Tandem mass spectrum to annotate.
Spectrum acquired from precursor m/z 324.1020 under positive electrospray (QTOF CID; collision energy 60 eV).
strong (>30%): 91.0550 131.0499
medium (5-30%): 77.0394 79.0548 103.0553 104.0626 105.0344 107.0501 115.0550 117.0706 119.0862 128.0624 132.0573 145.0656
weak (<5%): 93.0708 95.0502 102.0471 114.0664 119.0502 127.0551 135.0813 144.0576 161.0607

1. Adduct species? [M+H]+
2. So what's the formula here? C14H17N3O4S
3. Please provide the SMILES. CCc1nc(NS(=O)(=O)c2cccc3c2OC(C)(C)C3)no1
